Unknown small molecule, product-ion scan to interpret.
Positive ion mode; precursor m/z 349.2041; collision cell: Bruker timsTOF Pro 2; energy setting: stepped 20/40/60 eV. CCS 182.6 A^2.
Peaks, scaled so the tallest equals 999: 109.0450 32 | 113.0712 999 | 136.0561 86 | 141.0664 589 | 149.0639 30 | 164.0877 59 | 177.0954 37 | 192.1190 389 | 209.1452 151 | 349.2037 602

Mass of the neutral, [M+H]+ basis: 349.2041 - 1.0073 = 348.1968 Da
Entry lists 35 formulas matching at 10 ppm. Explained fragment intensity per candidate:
C18H25FN4O2 +1.9 ppm, 100%
C10H24N10O4 -4.0 ppm, 86%
C13H28N6O3S +7.1 ppm, 96%
C16H33N2O2PS -9.2 ppm, 96%
The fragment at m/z 109.0450 argues against C13H28N6O3S, since only C18H25FN4O2 gives a fit, namely C7H6F+.
Chosen: C18H25FN4O2. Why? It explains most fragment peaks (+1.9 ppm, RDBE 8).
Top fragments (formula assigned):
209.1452 C12H18FN2+, loss of C6H8N2O2
192.1190 C12H15FN+, loss of C6H11N3O2
177.0954 C11H12FN+, loss of C7H14N3O2
164.0877 C10H11FN+, loss of C8H15N3O2
141.0664 C6H9N2O2+, loss of C12H17FN2
136.0561 C8H7FN+, loss of C10H19N3O2
113.0712 C5H9N2O+, loss of C13H17FN2O
The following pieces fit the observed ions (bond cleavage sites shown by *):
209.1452 *NC1CCCN(c2ccc(F)cc2C)C1
192.1190 *C1CCCN(c2ccc(F)cc2C)C1
177.0954 *c1cc(F)ccc1N1CCCC(*)C1
141.0664 *C(=O)CN1CCCNC1=O
Everything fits N-[1-(4-fluoro-2-methylphenyl)piperidin-3-yl]-2-(2-oxo-1,3-diazinan-1-yl)acetamide, C18H25FN4O2, SMILES Cc1cc(F)ccc1N1CCCC(NC(=O)CN2CCCNC2=O)C1.
